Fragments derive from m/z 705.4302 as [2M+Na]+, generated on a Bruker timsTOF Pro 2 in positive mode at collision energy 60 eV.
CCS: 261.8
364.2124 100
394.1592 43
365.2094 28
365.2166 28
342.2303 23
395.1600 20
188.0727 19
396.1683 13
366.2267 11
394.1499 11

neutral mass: 341.2216
formula: C19H27N5O
